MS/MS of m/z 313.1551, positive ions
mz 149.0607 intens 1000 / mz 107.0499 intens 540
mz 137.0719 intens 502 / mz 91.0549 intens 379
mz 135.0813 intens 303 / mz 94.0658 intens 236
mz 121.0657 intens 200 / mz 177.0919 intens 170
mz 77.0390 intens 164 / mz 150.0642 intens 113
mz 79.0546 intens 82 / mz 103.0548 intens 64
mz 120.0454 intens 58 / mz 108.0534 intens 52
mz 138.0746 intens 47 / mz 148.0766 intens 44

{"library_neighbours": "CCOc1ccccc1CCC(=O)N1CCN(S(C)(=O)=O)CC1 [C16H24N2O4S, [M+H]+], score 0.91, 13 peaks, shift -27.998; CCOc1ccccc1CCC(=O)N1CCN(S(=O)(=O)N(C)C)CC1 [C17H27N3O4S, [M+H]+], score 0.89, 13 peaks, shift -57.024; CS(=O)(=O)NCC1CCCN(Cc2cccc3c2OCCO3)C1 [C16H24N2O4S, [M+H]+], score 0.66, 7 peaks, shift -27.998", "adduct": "[M+H]+", "formula": "C18H20N2O3", "fragments": "149.0607 C9H9O2+; 137.0719 C7H9N2O+; 135.0813 C9H11O+; 107.0499 C7H7O+; 91.0549 C7H7+", "smiles": "CCOc1ccccc1CCC(=O)Nc1cccc(C(N)=O)c1", "instrument": "Bruker timsTOF Pro 2", "collision_energy": "20/40/60 eV combined", "ccs": "177.3"}
